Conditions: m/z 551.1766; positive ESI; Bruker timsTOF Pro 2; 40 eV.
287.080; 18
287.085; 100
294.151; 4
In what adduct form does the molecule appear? [2M+Na]+
So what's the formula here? C13H16N2O2S
